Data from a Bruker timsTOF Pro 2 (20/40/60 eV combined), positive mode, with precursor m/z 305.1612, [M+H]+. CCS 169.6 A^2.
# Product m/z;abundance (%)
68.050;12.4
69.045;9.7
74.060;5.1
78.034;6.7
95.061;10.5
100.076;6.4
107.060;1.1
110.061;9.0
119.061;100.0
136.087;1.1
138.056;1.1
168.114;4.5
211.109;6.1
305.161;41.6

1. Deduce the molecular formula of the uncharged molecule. C15H20N4O3
2. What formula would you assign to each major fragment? 211.109 C10H15N2O3+, 119.061 C7H7N2+, 110.061 C6H8NO+, 100.076 C5H10NO+, 95.061 C5H7N2+, 78.034 C5H4N+, 69.045 C3H5N2+, 68.050 C4H6N+
3. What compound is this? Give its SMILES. COC1CC(c2ncc[nH]2)N(C(=O)Cc2c(C)noc2C)C1
